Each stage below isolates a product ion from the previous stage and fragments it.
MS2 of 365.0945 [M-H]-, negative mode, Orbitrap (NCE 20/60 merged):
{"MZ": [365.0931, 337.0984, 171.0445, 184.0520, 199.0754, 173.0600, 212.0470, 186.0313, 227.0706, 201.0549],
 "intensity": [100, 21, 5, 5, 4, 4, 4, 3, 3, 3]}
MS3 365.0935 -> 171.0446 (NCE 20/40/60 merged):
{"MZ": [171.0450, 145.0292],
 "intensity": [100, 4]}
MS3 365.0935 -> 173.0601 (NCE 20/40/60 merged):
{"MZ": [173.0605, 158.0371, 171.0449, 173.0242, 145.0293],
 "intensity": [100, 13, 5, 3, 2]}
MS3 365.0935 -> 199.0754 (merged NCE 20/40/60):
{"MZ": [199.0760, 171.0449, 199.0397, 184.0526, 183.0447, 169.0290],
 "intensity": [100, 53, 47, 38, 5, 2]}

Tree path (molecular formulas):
C22H18ClO3- -(C11H11ClO)-> C11H7O2-
C22H18ClO3- -(C11H9ClO)-> C11H9O2-
C22H18ClO3- -(C9H7ClO)-> C13H11O2-
Formula: C22H19ClO3
Smiles: O=C1C(=O)c2ccccc2C(O)=C1C1CCC(c2ccc(Cl)cc2)CC1
Name: Atovaquone
